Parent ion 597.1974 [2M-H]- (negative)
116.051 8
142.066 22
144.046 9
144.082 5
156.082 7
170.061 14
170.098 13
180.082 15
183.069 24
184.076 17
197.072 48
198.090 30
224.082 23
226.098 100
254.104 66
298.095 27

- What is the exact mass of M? 299.1018
- What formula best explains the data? C14H13N5O3
- What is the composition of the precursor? C28H25N10O6-
- SMILES: O=C(O)CCC12CCC(=O)N1c1ccccc1-c1nnnn12
- Instrument: Bruker timsTOF Pro 2
- Collision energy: 60 eV
- CCS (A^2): 232.8
